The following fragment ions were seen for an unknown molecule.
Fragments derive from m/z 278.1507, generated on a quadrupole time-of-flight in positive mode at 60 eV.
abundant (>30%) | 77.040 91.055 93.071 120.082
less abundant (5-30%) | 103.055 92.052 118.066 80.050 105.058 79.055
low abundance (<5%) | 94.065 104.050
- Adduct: [M+H]+
- Anyone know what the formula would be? C14H19N3O3
- Annotated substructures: amide; alcohol; pyridine; pyrrolidine
- Structure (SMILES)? CC(C)c1cccc(C(=O)N2CCC(O)(C(N)=O)C2)n1
